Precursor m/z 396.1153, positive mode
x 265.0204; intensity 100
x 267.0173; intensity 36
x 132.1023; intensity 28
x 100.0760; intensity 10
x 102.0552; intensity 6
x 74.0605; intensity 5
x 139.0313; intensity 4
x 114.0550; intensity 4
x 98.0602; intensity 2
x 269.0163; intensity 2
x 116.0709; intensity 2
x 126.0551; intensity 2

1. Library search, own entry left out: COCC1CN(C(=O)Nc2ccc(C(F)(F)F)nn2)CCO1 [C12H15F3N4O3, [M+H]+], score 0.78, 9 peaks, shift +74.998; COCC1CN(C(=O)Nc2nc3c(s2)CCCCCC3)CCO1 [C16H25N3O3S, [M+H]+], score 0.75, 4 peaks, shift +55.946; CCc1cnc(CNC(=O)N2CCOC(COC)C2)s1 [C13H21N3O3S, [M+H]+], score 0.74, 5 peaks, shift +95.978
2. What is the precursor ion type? [M+H]+
3. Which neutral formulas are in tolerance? C15H29Cl2F2NS2 (-1.6 ppm), C18H22ClN3O3S (+2.5 ppm), C13H16F3N5O6 (+7.0 ppm), C12H27ClFN3O4S2 (-8.9 ppm); 165 CHNOPSFCl formulas within 10 ppm
4. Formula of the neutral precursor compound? C18H22ClN3O3S
5. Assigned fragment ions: 265.0204 C12H10ClN2OS+; 132.1023 C6H14NO2+; 102.0552 C4H8NO2+; 100.0760 C5H10NO+; 74.0605 C3H8NO+
6. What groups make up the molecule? methoxy, urea, benzene ring, morpholine, thiazole, aryl chloride
7. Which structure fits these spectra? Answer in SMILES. COCC1CN(C(=O)Nc2ncc(Cc3ccc(C)c(Cl)c3)s2)CCO1
8. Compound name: N-{5-[(3-chloro-4-methylphenyl)methyl]-1,3-thiazol-2-yl}-2-(methoxymethyl)morpholine-4-carboxamide
9. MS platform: Bruker timsTOF Pro 2
10. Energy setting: 40 eV
11. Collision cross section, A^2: 195.6
